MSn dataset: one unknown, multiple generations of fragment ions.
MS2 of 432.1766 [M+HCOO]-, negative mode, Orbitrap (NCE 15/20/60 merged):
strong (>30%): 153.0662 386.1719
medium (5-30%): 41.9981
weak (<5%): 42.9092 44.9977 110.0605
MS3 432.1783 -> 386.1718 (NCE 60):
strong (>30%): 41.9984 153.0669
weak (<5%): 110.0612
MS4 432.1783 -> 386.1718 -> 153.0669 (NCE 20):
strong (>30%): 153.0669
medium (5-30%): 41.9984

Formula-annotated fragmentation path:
C21H26N3O7- -(CH2O2)-> C20H24N3O5- -(C13H15NO3)-> C7H9N2O2-
1. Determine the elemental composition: C20H25N3O5
2. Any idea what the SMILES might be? O=C(CCN1C(=O)NC2(CCCC2)C1=O)NCCc1ccc2c(c1)OCCO2
